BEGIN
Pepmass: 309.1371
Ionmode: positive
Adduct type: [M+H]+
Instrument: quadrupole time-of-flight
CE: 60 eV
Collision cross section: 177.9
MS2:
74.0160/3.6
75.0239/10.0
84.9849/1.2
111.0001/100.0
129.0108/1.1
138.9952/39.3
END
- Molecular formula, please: C16H21ClN2O2
- Candidate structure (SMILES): O=C(c1cccc(Cl)c1)N1CCN(C2CCOCC2)CC1
- Proposed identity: 1-(3-chlorobenzoyl)-4-(oxan-4-yl)piperazine
